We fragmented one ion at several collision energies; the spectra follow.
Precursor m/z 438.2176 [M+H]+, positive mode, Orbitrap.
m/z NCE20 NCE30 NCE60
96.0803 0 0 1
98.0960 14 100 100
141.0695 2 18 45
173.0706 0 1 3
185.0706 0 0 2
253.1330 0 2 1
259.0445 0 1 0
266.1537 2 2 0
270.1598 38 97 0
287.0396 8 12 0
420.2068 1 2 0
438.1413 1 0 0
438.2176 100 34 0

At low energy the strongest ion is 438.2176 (C28H28N3O2+), but at high energy 98.0960 (C6H12N+) outgrows it.
Question: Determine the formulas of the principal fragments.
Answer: 270.1598 C16H20N3O+; 141.0695 C11H9+; 98.0960 C6H12N+
Question: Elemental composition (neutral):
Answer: C28H27N3O2
Question: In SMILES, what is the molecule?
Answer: O=C(Cc1cccc2ccccc12)N1CCC(Cn2nc(-c3ccccc3)ccc2=O)CC1
